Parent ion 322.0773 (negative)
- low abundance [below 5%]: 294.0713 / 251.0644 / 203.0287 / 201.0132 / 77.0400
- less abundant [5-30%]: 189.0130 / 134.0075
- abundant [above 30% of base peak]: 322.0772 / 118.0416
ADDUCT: [M-H]-
FORMULA: C16H13N5OS
PRECURSOR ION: C16H12N5OS-
FRAGMENTS: 189.0130 C9H5N2OS-, 134.0075 C7H4NS-, 118.0416 C6H4N3-
NAME: N-[(1,3-benzothiazol-2-yl)methyl]-2-(1H-1,2,3-benzotriazol-1-yl)acetamide
SMILES: O=C(Cn1nnc2ccccc21)NCc1nc2ccccc2s1
INSTRUMENT: Bruker timsTOF Pro 2
COLLISION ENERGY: 20 eV
CCS: 176.8
